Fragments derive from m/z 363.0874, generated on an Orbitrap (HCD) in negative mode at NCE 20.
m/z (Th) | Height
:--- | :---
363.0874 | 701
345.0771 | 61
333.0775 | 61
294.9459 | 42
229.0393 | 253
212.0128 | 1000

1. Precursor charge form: [M-H]-
2. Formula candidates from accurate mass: C14H16N6O4S (-1.9 ppm), C12H10F2N10O2 (-2.6 ppm), C10H9F5N10 (+4.1 ppm); 68 CHNOPSFCl formulas within 5 ppm
3. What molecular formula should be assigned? C14H16N6O4S
4. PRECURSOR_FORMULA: C14H15N6O4S-
5. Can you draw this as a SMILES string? O=c1[nH]c2ccc(S(=O)(=O)NCc3nc(C4CCCO4)n[nH]3)cc2[nH]1
